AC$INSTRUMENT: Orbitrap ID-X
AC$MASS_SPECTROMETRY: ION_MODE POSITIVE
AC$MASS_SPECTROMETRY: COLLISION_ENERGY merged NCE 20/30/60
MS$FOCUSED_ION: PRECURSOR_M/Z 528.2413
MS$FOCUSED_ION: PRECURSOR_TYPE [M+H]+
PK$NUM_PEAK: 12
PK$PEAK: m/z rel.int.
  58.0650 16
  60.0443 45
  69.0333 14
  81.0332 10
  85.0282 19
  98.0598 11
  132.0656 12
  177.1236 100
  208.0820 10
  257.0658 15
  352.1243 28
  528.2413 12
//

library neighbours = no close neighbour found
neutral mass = 527.2326
formula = C20H37N3O13
fragments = 352.1243 C13H22NO10+; 257.0658 C11H13O7+; 177.1236 C7H17N2O3+; 132.0656 C5H10NO3+; 85.0282 C4H5O2+; 69.0333 C4H5O+; 60.0443 C2H6NO+; 58.0650 C3H8N+
smiles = CNC1CC(N)C(O)C(OC2OC(CO)C(O)C3OC4(OC(C(N)CO)C(O)C(O)C4O)OC23)C1O
name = hygromycin b
main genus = Streptomyces
